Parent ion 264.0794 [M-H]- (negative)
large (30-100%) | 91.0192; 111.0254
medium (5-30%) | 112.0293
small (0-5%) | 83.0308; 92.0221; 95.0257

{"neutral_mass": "265.0863", "candidate_formulas": "C14H16ClNO2 (-1.1 ppm), C12H12FN3O3 (+1.5 ppm), C7H16ClN7S (-3.6 ppm); 24 CHNOPSFCl formulas within 10 ppm", "formula": "C12H12FN3O3", "smiles": "Cc1nonc1NC(=O)C(C)Oc1ccc(F)cc1", "instrument": "Bruker timsTOF Pro 2", "collision_energy": "60 eV", "ccs": "156.4"}
